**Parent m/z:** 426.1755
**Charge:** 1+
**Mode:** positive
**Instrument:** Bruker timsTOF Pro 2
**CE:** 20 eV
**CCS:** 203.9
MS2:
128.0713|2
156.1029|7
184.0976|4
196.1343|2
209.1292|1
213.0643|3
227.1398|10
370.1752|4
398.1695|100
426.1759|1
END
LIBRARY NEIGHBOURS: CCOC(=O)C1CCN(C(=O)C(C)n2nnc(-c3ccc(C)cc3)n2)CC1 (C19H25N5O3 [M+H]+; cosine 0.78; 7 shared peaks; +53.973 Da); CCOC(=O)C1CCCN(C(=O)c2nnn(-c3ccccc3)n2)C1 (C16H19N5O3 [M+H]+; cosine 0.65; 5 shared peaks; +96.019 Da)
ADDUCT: [M+H]+
NEUTRAL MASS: 425.1675
FORMULA: C19H22F3N5O3
SMILES: CCOC(=O)C1CCN(C(=O)C(C)n2nnc(-c3cccc(C(F)(F)F)c3)n2)CC1
